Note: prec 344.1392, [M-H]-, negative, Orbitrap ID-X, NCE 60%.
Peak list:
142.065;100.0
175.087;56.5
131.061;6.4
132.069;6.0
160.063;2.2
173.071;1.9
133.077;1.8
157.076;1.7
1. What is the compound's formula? C21H19N3O2
2. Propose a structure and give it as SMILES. CC(=O)N1CCc2cc(NC(=O)Nc3cccc4ccccc34)ccc21
